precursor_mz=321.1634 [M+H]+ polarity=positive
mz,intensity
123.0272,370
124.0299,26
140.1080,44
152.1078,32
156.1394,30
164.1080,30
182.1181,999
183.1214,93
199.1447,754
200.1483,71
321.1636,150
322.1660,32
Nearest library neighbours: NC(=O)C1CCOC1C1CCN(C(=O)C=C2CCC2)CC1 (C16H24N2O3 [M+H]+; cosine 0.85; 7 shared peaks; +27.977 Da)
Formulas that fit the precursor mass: C17H24N2O2S (+0.9 ppm), C12H19F3N6O (-3.5 ppm), C13H24N2O7 (-7.0 ppm), C9H20F4N6O2 (-7.1 ppm); 35 CHNOPSFCl formulas within 10 ppm
Write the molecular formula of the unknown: C17H24N2O2S
Anyone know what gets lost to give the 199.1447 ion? C7H6S
Annotation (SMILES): O=C(NC1CC1c1ccsc1)N1CCC2(CCOCC2)CC1
Instrument: Bruker timsTOF Pro 2
Energy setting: 20 eV
CCS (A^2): 176.8
